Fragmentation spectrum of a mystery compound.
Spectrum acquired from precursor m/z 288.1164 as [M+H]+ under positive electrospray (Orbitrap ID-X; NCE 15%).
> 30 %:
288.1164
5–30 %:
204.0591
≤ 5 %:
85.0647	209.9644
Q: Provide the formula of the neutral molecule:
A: C15H17N3OS
Q: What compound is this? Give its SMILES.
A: n1c(C)cc(SCC2CCCO2)nc1-c1ccccn1
